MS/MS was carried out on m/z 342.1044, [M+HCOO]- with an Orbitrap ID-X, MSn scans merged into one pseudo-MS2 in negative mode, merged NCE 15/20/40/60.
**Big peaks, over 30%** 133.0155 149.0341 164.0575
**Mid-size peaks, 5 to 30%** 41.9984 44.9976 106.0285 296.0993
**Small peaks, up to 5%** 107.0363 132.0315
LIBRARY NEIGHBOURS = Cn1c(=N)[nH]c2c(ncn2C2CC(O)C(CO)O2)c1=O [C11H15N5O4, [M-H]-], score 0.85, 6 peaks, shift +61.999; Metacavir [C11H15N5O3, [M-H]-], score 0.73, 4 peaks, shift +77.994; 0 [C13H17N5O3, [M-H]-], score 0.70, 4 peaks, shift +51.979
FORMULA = C11H15N5O5
RDBE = 7
NP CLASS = Carbohydrates > Nucleosides
SMILES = COc1nc(N)c2ncn(C3OC(CO)C(O)C3O)c2n1
NAME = Spongosine
REPORTED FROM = Vibrio harveyi
